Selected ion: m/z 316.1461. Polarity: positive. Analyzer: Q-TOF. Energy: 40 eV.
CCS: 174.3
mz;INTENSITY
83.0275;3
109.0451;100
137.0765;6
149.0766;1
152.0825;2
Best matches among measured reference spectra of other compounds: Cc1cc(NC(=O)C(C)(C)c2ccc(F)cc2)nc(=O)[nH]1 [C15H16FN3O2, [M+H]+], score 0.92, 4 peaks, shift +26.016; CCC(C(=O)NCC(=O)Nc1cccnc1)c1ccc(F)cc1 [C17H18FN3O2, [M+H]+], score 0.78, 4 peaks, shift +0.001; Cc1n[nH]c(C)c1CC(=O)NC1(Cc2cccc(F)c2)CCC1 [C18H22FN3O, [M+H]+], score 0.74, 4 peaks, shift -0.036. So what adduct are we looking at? [M+H]+. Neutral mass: 315.1383. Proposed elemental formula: C17H18FN3O2. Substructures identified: benzene ring, aryl fluoride. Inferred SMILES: c1cc(F)cc(CC(C)c2nc(-c3coc(CCC)n3)no2)c1.
